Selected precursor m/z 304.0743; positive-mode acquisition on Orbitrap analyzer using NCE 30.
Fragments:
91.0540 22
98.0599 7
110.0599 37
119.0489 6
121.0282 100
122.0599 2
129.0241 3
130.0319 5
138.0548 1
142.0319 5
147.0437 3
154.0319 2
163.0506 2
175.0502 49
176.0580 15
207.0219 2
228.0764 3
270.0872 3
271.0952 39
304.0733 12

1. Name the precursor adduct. [M+H]+
2. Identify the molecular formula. C14H13N3O3S
3. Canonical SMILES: Cc1nc(SCC2=NNC(=O)c3ccccc3O2)oc1C
